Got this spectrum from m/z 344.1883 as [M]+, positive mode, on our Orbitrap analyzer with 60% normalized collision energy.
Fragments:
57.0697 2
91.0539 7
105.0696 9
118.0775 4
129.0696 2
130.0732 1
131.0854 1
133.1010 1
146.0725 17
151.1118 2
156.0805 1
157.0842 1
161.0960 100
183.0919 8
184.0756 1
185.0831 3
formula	C23H24N2O
smiles	CC(C)(C)c1ccc(C(=O)Nc2ccc(Nc3ccccc3)cc2)cc1
